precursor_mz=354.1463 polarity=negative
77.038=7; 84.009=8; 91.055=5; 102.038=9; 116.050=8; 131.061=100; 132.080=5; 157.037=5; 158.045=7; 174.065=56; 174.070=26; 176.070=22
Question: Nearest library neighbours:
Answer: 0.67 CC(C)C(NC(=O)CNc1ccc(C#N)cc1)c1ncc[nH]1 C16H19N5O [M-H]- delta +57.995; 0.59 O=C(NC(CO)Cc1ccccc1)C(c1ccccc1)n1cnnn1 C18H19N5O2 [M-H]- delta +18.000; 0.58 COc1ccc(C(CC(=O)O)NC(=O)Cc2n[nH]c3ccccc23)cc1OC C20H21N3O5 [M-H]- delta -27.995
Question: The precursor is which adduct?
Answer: [M+HCOO]-
Question: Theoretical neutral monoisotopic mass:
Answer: 309.1477
Question: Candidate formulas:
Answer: C18H19N3O2 (+1.2 ppm), C16H24NO3P (-4.2 ppm), C12H21F2N3O4 (-6.2 ppm); 27 CHNOPSFCl formulas within 10 ppm
Question: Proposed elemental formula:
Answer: C18H19N3O2
Question: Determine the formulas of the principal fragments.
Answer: 176.070 C10H10NO2-; 131.061 C8H7N2-; 116.050 C8H6N-; 84.009 C3H2NO2-; 77.038 C6H5-
Question: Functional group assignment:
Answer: alcohol; nitrile; urea; benzene ring
Question: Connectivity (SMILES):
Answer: N#Cc1cccc(CNC(=O)NC(CO)Cc2ccccc2)c1
Question: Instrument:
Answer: Bruker timsTOF Pro 2
Question: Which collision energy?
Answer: 40 eV
Question: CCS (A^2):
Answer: 189.6
